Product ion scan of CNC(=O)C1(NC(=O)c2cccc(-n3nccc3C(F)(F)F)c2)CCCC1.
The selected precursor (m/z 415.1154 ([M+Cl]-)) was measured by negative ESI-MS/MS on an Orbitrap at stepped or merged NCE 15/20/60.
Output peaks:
m/e int
415.116 0.29
379.139 1.00
167.082 0.30
135.017 0.71
41.998 0.11
